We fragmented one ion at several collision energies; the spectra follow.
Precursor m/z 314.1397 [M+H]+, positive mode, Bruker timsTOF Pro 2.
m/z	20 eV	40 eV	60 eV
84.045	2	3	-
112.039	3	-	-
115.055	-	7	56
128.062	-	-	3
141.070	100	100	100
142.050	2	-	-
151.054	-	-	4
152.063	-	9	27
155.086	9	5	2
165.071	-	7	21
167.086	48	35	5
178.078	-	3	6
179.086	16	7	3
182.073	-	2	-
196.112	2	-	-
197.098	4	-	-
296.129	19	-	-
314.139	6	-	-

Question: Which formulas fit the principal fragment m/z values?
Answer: 296.129 C18H18NO3+, 179.086 C14H11+, 167.086 C13H11+, 165.071 C13H9+, 152.063 C12H8+, 141.070 C11H9+
Question: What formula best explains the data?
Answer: C18H19NO4
Question: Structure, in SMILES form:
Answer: O=C(O)CCC(=O)N1CC(OCc2cccc3ccccc23)C1
